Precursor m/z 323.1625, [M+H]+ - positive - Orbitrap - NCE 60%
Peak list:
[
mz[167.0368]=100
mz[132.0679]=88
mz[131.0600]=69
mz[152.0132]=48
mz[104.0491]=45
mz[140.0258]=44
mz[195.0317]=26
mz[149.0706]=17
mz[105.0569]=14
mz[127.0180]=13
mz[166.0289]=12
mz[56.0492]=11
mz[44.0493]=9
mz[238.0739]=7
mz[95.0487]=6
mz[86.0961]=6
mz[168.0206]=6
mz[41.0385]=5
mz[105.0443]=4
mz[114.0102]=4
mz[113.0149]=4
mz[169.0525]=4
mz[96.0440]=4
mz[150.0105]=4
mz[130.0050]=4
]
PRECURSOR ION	C16H24ClN4O+
FRAGMENTS	167.0368 C8H8ClN2+, 132.0679 C8H8N2+, 131.0600 C8H7N2+
FORMULA	C16H23ClN4O
SMILES	CC(C)N1CCN(C(=O)c2cc(NC3CC3)ncc2Cl)CC1
